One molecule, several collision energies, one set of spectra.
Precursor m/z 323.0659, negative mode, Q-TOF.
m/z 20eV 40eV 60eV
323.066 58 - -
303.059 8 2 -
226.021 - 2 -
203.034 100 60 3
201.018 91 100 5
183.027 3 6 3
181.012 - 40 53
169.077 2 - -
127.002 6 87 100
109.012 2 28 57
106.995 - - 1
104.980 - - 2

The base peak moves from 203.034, C12H8FS-, at the lowest energy to 127.002, C6H4FS-, at the highest.
{"adduct": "[M-H]-", "formula": "C18H13FN2OS", "smiles": "c1(Sc2ccccc2)cccc(F)c1C(=O)Nc1ccncc1"}
